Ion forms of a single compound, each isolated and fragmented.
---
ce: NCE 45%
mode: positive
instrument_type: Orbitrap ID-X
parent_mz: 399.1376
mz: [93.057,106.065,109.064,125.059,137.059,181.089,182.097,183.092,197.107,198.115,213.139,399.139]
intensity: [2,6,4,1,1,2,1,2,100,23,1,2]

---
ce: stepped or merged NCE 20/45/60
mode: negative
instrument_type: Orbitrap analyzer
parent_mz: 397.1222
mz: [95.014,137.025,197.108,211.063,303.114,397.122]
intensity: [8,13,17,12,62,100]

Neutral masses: 398.1303 from 399.1376 as [M+H]+; 398.1295 from 397.1222 as [M-H]-.
1. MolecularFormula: C21H22N2O4S
2. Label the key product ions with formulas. from the [M+H]+ precursor, 197.107 C13H13N2+; 109.064 C7H9O+; 106.065 C7H8N+
3. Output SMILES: COc1ccc(OC)c(S(=O)(=O)Nc2cccc(CCc3ccccn3)c2)c1
